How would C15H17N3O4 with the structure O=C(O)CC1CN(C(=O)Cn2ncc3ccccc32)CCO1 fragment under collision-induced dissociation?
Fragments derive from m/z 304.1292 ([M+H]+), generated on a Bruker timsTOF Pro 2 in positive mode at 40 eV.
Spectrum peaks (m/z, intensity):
+++ >30%: 131.061 [C8H7N2+]
++ 5-30%: 77.039 [C6H5+]; 103.055; 104.052
+ <5%: 85.029 [C4H5O2+]; 158.082 [C7H12NO3+]
CCS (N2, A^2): 167.0
